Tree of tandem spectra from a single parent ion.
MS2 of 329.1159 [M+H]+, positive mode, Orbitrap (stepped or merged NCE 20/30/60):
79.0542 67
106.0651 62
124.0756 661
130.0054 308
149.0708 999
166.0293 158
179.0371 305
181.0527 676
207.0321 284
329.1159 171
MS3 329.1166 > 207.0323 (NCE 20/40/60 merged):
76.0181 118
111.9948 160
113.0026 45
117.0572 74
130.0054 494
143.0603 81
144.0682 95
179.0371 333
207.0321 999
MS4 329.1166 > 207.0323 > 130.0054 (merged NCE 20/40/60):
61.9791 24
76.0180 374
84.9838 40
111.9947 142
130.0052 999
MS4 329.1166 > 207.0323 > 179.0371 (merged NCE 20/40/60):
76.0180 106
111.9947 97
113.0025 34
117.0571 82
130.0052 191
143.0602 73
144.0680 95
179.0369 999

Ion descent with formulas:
C17H18ClN4O+ -(C7H10N2)-> C10H8ClN2O+ -(CO)-> C9H8ClN2+
What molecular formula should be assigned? C17H17ClN4O
Structure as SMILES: CCc1nc2ccc(Cl)cn2c1C(=O)NCc1cc(C)ccn1
